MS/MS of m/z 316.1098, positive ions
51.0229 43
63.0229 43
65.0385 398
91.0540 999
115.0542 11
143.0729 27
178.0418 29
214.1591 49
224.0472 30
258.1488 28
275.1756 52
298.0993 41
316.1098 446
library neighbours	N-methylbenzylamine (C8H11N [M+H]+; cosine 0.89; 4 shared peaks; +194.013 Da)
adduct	[M+H]+
formula	C18H18ClNO2
precursor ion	C18H19ClNO2+
diagnostic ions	91.0540 = benzyl/tropylium
smiles	O=C(O)C1CN(Cc2ccccc2)CC1c1ccc(Cl)cc1
instrument	Orbitrap ID-X, MSn scans merged into one pseudo-MS2
collision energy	stepped or merged NCE 20/30/40/60
